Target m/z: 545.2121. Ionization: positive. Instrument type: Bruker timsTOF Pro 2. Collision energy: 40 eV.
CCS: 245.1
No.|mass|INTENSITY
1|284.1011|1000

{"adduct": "[2M+Na]+", "formula": "C13H15N3O3", "fragments": "284.1011 C13H15N3NaO3+"}
